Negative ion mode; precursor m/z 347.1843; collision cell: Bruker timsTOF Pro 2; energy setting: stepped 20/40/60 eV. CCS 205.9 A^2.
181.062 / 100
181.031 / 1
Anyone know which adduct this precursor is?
[M-H]-
Chemical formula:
C16H24N6O3
Can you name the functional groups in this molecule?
urea; pyrazole
Propose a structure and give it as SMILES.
CC(C)c1noc(C(NC(=O)Nc2ccn(C)n2)C2CCOCC2)n1
